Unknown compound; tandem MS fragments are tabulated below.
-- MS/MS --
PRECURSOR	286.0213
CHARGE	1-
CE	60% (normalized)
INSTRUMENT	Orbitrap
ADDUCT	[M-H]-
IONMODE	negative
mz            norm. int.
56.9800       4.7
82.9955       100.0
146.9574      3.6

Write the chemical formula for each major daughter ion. 146.9574 C4H3O2S2-; 82.9955 C4H3S-. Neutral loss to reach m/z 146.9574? C7H9NO2. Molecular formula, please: C11H13NO4S2. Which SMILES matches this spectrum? C=CCN(CC=C)S(=O)(=O)c1ccsc1C(=O)O.
